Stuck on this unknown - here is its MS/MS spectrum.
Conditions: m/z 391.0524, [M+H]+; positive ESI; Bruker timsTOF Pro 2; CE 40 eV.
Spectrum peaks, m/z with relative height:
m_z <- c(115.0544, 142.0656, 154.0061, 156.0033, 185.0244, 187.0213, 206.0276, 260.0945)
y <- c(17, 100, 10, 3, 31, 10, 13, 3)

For [M+H]+ the neutral molecule weighs 391.0524 - 1.0073 = 390.0451.
Elemental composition C18H15ClN2O4S (+2.6 ppm, RDBE 12), picked from 226 formulas within 10 ppm.
So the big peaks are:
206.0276 C10H8NO2S+, loss of C8H8ClNO2
154.0061 C7H5ClNO+, loss of C11H11NO3S
142.0656 C10H8N+, loss of C8H8ClNO4S
Structure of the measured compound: methyl 2-chloro-5-(3-methylquinoline-8-sulfonamido)benzoate, C18H15ClN2O4S, COC(=O)c1cc(NS(=O)(=O)c2cccc3cc(C)cnc23)ccc1Cl.
